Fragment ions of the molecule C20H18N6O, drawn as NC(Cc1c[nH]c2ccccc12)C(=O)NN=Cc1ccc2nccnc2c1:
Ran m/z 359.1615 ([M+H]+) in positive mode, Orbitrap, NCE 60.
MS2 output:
strong (>30%): 130.065 132.081 143.060 159.092 170.060
medium (5-30%): 115.054 117.057 142.065 144.081 156.056 160.076 161.071 173.082 199.062
weak (<5%): 116.049 131.060 144.068 147.055 155.060 258.103
